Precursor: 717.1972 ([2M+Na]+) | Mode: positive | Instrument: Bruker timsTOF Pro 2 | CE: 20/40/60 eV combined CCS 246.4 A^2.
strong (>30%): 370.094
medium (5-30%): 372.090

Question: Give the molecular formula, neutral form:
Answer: C17H18ClN3O3
